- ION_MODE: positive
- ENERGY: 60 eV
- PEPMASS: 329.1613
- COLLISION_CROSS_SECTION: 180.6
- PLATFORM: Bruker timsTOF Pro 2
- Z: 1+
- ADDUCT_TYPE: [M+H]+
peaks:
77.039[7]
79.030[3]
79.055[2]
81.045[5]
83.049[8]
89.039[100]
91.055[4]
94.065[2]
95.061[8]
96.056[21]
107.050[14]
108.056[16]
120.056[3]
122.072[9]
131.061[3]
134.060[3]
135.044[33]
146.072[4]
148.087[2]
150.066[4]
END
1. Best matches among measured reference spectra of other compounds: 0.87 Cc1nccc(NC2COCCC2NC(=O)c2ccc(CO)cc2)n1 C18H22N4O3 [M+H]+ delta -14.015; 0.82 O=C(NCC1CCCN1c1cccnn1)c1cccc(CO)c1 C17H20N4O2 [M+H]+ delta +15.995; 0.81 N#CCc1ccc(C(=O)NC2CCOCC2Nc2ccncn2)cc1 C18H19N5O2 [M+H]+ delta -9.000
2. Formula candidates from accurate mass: C17H20N4O3 (+1.5 ppm), C14H24ClF3N2O (+3.3 ppm), C14H27ClF2N2S (-3.4 ppm), C15H25N2O4P (-3.6 ppm), C13H28O7S (-4.7 ppm); 44 CHNOPSFCl formulas within 10 ppm
3. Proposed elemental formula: C17H20N4O3
4. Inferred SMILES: O=C(NC1CCOCC1Nc1ccncn1)c1cccc(CO)c1
5. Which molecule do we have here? 3-(hydroxymethyl)-N-[(3S,4S)-3-[(pyrimidin-4-yl)amino]oxan-4-yl]benzamide
